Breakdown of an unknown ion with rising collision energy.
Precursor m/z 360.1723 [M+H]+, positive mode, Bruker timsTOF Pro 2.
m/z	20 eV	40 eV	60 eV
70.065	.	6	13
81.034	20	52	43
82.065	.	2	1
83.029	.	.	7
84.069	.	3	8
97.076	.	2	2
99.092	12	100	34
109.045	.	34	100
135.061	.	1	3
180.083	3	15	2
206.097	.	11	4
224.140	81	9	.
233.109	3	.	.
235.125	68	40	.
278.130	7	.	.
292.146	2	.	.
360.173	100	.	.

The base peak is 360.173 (C19H23FN3O3+) when the collision energy is low and 109.045 (C7H6F+) when it is high.
1. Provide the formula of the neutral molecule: C19H22FN3O3
2. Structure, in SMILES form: O=C(CN1CCN(C(=O)Cc2ccccc2F)CC1)NCc1ccco1
